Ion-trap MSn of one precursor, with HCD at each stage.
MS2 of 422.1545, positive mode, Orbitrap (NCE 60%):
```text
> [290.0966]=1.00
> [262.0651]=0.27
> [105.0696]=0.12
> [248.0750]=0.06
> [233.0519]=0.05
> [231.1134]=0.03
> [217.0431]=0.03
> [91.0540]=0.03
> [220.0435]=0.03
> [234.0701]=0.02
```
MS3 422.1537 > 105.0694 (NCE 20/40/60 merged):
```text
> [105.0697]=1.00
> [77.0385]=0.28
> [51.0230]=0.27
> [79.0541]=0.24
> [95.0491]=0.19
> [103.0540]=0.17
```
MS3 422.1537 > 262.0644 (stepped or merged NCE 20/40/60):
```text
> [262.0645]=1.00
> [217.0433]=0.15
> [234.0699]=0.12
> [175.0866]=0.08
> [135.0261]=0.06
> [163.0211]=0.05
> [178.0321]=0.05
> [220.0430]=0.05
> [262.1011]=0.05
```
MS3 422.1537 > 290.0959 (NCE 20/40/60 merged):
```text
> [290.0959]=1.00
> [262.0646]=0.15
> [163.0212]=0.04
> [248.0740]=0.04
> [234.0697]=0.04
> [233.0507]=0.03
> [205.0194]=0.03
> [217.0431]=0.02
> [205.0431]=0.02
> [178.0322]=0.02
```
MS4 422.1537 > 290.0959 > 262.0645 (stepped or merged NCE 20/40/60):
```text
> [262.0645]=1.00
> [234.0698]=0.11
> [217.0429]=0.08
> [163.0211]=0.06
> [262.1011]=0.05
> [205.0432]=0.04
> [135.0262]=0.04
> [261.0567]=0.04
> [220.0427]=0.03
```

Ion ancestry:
C23H24N3O3S+ -(C15H15N3O3S)-> C8H9+
C23H24N3O3S+ -(C11H12O)-> C12H12N3O2S+
C23H24N3O3S+ -(C9H8O)-> C14H16N3O2S+ -(C2H4)-> C12H12N3O2S+
Question: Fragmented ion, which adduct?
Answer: [M+H]+
Question: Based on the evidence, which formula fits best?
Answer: C23H23N3O3S
Question: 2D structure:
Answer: CCN1C(=O)COc2ccc(-c3nc(NC(=O)CCc4ccccc4)sc3C)cc21
